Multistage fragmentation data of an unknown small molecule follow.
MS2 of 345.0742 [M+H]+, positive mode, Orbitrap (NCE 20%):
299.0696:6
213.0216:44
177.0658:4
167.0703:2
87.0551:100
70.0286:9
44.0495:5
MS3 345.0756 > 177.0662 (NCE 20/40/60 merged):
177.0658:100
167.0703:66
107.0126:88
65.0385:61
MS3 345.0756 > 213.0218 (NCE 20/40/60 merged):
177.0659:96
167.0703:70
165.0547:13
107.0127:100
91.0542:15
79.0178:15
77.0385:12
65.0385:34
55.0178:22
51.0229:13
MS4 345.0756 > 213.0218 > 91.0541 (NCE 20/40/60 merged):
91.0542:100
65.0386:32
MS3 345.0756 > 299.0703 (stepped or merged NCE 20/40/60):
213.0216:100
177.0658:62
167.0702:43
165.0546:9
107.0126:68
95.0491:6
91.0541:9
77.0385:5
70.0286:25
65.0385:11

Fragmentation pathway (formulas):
C13H17N2O7S+ -(C4H8N2O3)-> C9H9O4S+ -(C2H2O4S)-> C7H7+
C13H17N2O7S+ -(CH2O2)-> C12H15N2O5S+
What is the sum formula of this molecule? C13H16N2O7S. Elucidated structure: c1cc(S(=O)(=O)NC(CC(N)=O)C(=O)O)cc2c1OCCCO2.
